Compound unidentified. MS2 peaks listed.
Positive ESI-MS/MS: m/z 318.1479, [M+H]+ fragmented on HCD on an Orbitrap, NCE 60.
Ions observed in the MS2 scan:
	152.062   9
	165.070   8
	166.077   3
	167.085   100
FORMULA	C21H19NO2
SMILES	O=C(O)c1ccc(CNCc2ccc(-c3ccccc3)cc2)cc1
